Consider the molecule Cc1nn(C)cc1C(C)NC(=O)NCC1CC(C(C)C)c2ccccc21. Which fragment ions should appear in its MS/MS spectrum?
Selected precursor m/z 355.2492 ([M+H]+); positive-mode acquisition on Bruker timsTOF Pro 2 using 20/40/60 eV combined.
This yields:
82.066	3
97.077	26	C5H9N2+
117.070	2	C9H9+
123.092	100	C7H11N2+
166.098	9	C8H12N3O+
355.250	38	C21H31N4O+
Collision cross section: 187.2
